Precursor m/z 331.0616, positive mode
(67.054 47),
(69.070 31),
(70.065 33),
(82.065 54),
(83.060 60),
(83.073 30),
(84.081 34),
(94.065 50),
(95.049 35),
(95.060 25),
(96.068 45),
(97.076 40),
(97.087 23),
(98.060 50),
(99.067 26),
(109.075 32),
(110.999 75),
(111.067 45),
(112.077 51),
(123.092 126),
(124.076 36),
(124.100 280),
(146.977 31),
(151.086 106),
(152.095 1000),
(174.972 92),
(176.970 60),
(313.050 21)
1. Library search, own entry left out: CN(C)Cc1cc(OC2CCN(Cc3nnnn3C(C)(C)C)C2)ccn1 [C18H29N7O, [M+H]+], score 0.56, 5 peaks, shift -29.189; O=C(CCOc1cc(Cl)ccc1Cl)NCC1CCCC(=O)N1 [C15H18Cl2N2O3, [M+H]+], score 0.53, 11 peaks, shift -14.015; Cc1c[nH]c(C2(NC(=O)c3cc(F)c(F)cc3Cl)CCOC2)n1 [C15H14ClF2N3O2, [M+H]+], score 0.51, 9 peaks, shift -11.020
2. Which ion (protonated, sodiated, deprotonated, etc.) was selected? [M+H]+
3. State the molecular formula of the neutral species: C14H16Cl2N2O3
4. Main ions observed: 152.095 C8H12N2O+, 124.100 C7H12N2+, 123.092 C7H11N2+
5. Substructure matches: amide; lactam; benzene ring; aryl chloride
6. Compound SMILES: O=C(COc1ccc(Cl)cc1Cl)NCC1CCCC(=O)N1
7. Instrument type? Bruker timsTOF Pro 2
8. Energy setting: 40 eV
9. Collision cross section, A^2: 178.8
